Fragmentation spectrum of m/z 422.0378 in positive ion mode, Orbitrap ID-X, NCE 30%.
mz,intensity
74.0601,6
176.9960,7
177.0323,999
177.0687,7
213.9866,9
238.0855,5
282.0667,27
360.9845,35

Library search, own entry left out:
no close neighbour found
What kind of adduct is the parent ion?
[M+H]+
Monoisotopic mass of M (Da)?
421.0301
Give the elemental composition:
C17H16BrF4NO2
Annotation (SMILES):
OCCNCc1cc(Br)ccc1OCc1ccc(F)c(C(F)(F)F)c1
Compound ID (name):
USP25/28 inhibitor AZ1
